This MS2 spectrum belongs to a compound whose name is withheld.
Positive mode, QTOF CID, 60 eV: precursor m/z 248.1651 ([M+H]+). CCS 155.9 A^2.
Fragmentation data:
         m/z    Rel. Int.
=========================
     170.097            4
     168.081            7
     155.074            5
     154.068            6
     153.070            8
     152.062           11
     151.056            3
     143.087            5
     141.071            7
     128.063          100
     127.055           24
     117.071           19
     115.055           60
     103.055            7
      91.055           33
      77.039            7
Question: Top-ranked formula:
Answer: C15H21NO2
Question: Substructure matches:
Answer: carboxylic acid, tertiary amine, benzene ring, piperidine
Question: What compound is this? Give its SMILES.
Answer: CCCN1CCC(c2ccccc2C(=O)O)CC1
Question: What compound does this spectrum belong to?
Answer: 2-(1-propylpiperidin-4-yl)benzoic acid
